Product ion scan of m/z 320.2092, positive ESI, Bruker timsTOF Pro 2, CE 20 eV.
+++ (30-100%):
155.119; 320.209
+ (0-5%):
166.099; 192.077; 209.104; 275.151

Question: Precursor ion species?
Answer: [M+H]+
Question: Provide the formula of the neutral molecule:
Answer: C16H25N5O2
Question: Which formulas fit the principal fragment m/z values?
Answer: 275.151 C14H19N4O2+; 192.077 C9H10N3O2+; 155.119 C8H15N2O+
Question: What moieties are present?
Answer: tertiary amine; urea; pyrimidine
Question: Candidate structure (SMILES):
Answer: Cn1cnc2c(c1=O)CCN(C(=O)NC1CCC(N(C)C)C1)C2
